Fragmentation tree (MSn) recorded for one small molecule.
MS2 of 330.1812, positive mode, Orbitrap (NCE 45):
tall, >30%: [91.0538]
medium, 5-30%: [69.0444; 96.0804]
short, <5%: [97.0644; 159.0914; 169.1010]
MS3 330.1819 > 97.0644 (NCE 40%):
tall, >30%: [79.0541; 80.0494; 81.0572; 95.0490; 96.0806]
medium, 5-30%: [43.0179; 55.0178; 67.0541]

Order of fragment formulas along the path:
C18H24N3O3+ -(C12H15N3O2)-> C6H9O+
adduct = [M+H]+
formula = C18H23N3O3
smiles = O=C(COCc1ccccc1)NC1CC(Cn2ccnc2)CC1O
